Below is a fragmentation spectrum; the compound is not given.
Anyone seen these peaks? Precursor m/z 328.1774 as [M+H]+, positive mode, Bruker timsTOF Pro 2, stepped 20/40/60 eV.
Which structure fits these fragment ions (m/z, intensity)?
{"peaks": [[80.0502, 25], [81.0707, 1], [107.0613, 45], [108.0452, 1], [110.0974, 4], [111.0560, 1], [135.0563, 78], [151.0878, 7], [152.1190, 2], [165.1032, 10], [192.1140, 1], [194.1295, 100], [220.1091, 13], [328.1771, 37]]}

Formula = C17H21N5O2
Smiles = Cc1nnc(C23CCCC2CN(C(=O)c2c[nH]nc2C2CC2)C3)o1
